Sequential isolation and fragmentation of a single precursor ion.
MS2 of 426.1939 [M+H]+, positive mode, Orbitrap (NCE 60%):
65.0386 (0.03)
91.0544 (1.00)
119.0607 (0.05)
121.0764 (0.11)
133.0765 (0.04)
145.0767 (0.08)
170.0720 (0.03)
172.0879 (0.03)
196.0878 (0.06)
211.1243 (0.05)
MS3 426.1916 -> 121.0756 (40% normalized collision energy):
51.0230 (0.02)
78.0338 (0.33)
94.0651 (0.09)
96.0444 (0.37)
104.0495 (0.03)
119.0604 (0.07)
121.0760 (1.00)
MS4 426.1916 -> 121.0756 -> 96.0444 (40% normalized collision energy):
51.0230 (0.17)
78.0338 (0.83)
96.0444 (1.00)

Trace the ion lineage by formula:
C25H24N5O2+ -(C18H15N3O2)-> C7H9N2+
FORMULA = C25H23N5O2
SMILES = O=C(OCc1ccccc1)c1nc2ccccc2nc1N1CCN(c2ccccn2)CC1
NAME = BENZYL 3-[4-(PYRIDIN-2-YL)PIPERAZIN-1-YL]QUINOXALINE-2-CARBOXYLATE
